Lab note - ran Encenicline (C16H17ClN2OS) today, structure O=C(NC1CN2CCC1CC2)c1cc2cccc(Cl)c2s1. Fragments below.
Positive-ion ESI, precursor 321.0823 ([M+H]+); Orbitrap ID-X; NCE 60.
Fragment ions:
peak(42.0337, 8)[C2H4N+] peak(55.0540, 17)[C4H7+] peak(56.0492, 18)[C3H6N+] peak(67.0539, 5)[C5H7+] peak(68.0491, 17)[C4H6N+] peak(69.0569, 6)[C4H7N+] peak(79.0538, 15)[C6H7+] peak(81.0695, 41)[C6H9+] peak(82.0647, 56)[C5H8N+] peak(91.0539, 6)[C7H7+] peak(93.0695, 9)[C7H9+] peak(95.0726, 8)[C6H9N+] peak(108.0804, 9)[C7H10N+] peak(110.0961, 81)[C7H12N+] peak(194.9665, 100)[C9H4ClOS+] peak(321.0831, 6)[C16H18ClN2OS+]
